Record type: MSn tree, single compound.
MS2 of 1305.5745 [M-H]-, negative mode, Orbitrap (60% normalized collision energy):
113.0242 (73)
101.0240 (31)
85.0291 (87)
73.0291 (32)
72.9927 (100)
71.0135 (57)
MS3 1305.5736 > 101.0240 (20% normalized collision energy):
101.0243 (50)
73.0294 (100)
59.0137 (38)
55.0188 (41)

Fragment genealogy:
C61H93O30- -(C57H88O27)-> C4H5O3-
1. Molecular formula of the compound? C61H94O30
2. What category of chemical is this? Lipids and lipid-like molecules > Prenol lipids > Terpene glycosides
3. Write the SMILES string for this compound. C1(CO)OC(OC2C(O)C(C)OC(OC3C(OC(=O)C45CCC(C)(C)CC4C4=CCC6C7(C)CC(O)C(OC8OC(C(=O)O)C(O)C(O)C8O)C(C)(C(=O)O)C7CCC6(C)C4(C)CC5)OC(C)C(OC(C)=O)C3OC3OCC(O)(CO)C3O)C2O)C(O)C(O)C1O
4. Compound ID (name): Herniariasaponin 7
